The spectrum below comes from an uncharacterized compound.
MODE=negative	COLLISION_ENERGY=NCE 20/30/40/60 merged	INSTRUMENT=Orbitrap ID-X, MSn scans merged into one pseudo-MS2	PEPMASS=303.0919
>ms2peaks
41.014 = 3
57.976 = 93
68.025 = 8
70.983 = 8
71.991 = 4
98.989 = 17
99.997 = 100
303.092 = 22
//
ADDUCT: [M-H]-
NEUTRAL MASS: 304.0994
PRECURSOR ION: C14H15N4O2S-
FORMULA: C14H16N4O2S
GROUPS: tertiary amine, pyrrolidine, furan, thiazole
SMILES: Cc1ccc(C(c2sc3ncnn3c2O)N2CCCC2)o1
